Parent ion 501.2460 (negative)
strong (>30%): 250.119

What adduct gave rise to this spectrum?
[2M-H]-
Formula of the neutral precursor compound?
C12H17N3O3
What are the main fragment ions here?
250.119 C12H16N3O3-
Instrument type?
Bruker timsTOF Pro 2
CE:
20 eV
Collision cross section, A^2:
224.4
